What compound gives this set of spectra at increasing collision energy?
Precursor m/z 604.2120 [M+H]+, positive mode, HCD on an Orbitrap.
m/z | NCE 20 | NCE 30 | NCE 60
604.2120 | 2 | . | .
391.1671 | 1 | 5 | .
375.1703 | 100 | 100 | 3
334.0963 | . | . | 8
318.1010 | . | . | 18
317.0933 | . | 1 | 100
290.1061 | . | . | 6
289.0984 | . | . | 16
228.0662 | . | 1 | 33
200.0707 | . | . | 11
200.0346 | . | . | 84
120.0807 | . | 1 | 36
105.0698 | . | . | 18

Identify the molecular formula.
C32H33N3O7S
Chemical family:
Organoheterocyclic compounds > Quinolines and derivatives > Pyrroloquinolines
Identify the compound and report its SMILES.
O=S(=O)(Cc1ccc(N2Cc3c(c(OCC)c4cccnc4c3OCC)C2=O)c(C)c1)NC(=O)Cc1ccccc1OC
